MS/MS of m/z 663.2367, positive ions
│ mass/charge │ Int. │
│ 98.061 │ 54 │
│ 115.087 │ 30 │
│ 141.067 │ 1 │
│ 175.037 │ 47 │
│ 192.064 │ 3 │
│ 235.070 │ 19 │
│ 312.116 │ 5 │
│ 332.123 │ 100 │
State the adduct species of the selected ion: [2M+H]+. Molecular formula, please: C14H16F3N3O3. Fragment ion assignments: 312.116 C14H16F2N3O3+; 192.064 C8H9F3NO+; 115.087 C5H11N2O+; 98.061 C5H8NO+. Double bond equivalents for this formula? 7. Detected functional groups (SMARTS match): lactam, urea, benzene ring, aryl fluoride. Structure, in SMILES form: CN1CC(NC(=O)NCc2ccc(OC(F)F)cc2F)CC1=O. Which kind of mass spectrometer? Bruker timsTOF Pro 2. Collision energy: 40 eV. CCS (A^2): 226.4.
